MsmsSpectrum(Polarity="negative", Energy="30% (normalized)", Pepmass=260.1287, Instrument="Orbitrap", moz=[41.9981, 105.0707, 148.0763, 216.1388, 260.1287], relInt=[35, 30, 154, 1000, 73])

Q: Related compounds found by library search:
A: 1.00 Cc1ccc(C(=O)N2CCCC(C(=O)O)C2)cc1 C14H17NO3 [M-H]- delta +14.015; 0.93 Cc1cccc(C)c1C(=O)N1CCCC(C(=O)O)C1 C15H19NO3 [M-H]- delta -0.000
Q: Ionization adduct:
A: [M-H]-
Q: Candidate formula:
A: C15H19NO3
Q: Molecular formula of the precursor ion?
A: C15H18NO3-
Q: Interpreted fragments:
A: 216.1388 C14H18NO-, 148.0763 C9H10NO-, 41.9981 CNO-
Q: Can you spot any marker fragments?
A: 41.9981 = cyanate
Q: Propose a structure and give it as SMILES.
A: Cc1cc(C)cc(C(=O)N2CCCC(C(=O)O)C2)c1
